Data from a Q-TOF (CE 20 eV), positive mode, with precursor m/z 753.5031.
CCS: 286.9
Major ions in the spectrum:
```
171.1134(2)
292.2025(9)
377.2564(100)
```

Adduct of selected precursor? [2M+H]+
Which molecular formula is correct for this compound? C20H32N4O3
double_bond_equivalents: 7
Name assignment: N-methyl-4-({2-methyl-2-[(propylcarbamoyl)amino]propanamido}methyl)-N-(propan-2-yl)benzamide
Give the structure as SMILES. CCCNC(=O)NC(C)(C)C(=O)NCc1ccc(C(=O)N(C)C(C)C)cc1
